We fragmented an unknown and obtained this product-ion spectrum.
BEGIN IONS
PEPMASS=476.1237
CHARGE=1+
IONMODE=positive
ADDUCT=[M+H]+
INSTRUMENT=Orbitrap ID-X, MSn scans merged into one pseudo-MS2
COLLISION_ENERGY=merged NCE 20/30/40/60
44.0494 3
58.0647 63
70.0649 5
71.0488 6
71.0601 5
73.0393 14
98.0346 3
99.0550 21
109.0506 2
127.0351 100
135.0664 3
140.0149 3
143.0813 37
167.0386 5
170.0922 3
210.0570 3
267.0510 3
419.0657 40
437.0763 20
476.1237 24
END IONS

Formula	C18H23F2N5O4S2
Smiles	N(c1cc(NS(=O)(=O)N2CCC2)nc(SCc2cccc(F)c2F)n1)C(C)C(O)CO
